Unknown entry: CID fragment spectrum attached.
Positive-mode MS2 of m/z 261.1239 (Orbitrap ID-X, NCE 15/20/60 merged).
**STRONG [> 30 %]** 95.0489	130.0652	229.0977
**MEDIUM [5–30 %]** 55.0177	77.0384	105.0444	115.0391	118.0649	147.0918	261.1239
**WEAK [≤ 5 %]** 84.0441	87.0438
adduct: [M+H]+
neutral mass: 260.1161
neutral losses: CH4O (methanol) to 229.0977
diagnostic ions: 77.0384 = phenyl
formula: C14H16N2O3
rdbe: 8
groups: ester, amide, methoxy, benzene ring
smiles: COC(=O)CCC(=O)N1CCC(c2ccccc2)=N1
